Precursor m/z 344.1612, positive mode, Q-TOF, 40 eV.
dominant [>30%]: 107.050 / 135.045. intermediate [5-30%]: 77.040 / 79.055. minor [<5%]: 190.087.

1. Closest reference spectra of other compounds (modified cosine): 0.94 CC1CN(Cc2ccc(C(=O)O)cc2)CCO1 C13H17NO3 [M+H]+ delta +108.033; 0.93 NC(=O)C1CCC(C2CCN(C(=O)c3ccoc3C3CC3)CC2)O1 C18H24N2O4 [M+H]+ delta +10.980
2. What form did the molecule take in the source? [M+H]+
3. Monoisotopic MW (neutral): 343.1532
4. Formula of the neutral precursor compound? C18H21N3O4
5. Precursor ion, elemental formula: C18H22N3O4+
6. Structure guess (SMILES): CC1OCCN(C(=O)c2ccoc2C2CC2)C1c1nc(C2CC2)no1
